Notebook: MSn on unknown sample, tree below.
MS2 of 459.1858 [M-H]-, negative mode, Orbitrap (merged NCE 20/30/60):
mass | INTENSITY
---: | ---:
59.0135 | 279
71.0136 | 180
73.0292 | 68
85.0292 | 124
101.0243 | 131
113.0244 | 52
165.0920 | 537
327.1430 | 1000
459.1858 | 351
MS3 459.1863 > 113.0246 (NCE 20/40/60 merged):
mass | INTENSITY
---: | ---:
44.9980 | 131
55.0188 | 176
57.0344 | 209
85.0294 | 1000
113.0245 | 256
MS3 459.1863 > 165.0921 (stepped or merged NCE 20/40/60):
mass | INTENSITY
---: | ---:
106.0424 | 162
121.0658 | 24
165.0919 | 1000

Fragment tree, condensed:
C21H31O11- -(C16H26O8)-> C5H5O3-
C21H31O11- -(C11H18O9)-> C10H13O2-
Formula	C21H32O11
Np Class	Shikimates and Phenylpropanoids > Phenylethanoids (C6-C2) > Phenylethanoids
Smiles	CC(CCc1ccc(O)cc1)OC1OC(COC2OC(CO)C(O)C2O)C(O)C(O)C1O
Name	6''-Arabinosylrhododendrin
